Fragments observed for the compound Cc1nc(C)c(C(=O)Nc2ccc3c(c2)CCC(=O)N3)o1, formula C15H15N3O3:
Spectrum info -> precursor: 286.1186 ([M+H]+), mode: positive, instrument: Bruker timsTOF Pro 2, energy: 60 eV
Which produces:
68.0499:62 77.0386:11 89.0387:14 96.0443:40 98.0604:40 106.0652:28 116.0494:34 117.0571:22 118.0646:18 128.0501:21 130.0652:12 131.0605:15 132.0678:15 133.0762:100 143.0603:13 145.0767:15 147.0555:36 155.0599:12 161.0718:39 171.0556:10
